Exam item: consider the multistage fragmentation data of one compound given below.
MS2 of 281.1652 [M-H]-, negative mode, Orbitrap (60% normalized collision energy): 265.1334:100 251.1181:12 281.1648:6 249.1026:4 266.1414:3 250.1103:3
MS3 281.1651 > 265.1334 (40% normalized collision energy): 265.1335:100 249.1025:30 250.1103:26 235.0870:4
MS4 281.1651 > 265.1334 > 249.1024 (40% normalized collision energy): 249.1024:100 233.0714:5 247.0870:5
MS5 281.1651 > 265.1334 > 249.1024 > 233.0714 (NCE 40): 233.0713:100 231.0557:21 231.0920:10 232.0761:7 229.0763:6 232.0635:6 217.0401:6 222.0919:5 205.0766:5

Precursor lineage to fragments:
C18H21N2O- -(CH4)-> C17H17N2O- -(CH4)-> C16H13N2O- -(CH4)-> C15H9N2O-
1. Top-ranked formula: C18H22N2O
2. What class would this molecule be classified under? Phenylpropanes
3. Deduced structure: C(#N)C(C#N)=Cc1cc(C(C)(C)C)c(O)c(C(C)(C)C)c1
4. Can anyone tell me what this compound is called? Malonoben
